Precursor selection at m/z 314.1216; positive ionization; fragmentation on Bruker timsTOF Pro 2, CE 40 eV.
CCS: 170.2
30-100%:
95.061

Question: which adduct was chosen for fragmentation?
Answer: [M+H]+
Question: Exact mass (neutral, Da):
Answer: 313.1139
Question: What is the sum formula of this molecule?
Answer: C16H13F2N5
Question: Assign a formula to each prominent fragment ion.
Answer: 95.061 C5H7N2+
Question: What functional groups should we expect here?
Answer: nitrile; benzene ring; pyridine; pyrazole; aryl fluoride
Question: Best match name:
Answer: 6,8-difluoro-4-{methyl[(1-methyl-1H-pyrazol-4-yl)methyl]amino}quinoline-3-carbonitrile
Question: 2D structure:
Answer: CN(Cc1cnn(C)c1)c1c(C#N)cnc2c(F)cc(F)cc12
